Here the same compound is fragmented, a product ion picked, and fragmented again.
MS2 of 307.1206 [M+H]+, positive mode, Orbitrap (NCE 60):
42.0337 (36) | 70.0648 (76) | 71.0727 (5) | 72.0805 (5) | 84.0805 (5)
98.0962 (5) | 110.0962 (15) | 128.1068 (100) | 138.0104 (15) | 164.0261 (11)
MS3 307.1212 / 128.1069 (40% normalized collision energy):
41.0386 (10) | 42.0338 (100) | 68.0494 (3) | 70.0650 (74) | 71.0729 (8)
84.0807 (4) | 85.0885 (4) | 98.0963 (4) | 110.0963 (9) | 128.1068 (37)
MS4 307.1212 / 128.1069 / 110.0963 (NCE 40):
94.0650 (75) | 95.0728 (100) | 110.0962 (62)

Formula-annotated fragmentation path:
C16H20ClN2O2+, minus C9H6ClNO gives C7H14NO+, minus H2O gives C7H12N+
{"formula": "C16H19ClN2O2", "smiles": "CC1CN(Cc2cc(-c3ccc(Cl)cc3)no2)C(C)CO1"}
